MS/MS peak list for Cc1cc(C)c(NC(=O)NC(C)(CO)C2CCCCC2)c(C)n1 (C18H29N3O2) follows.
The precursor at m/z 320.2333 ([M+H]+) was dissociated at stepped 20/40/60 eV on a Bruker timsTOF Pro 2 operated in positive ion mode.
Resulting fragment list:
<mass_to_charge>163.087 320.233 137.108 135.092 110.097</mass_to_charge>
<abundance>100 22 16 7 2</abundance>
<assignment>"C9H11N2O+" "C18H30N3O2+" "C8H13N2+" "C8H11N2+" "C7H12N+"</assignment>
CCS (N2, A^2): 182.2
